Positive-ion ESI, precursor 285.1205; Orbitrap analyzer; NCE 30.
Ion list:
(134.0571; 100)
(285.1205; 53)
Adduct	[M+Na]+
Formula	C14H18N2O3
Smiles	c1cc(C)cc(NC(=O)N2CCCC(C(=O)O)C2)c1
Name	1-[(3-methylphenyl)carbamoyl]piperidine-3-carboxylic acid
